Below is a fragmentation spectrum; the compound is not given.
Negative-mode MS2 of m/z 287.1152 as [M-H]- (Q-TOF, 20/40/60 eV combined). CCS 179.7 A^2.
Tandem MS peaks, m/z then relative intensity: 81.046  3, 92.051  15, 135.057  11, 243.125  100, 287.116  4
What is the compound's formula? C14H16N4O3. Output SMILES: Cc1nc(C(=O)NC(C)c2cnn(C)c2)ccc1C(=O)O.
